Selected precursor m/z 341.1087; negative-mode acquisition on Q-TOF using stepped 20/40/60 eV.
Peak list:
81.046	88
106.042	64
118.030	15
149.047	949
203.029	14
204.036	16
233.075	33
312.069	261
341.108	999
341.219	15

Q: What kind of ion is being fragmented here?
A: [M-H]-
Q: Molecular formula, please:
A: C17H18N4O2S
Q: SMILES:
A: CCOc1ccc(-c2nc(NC(=O)c3cnn(C)c3)sc2C)cc1
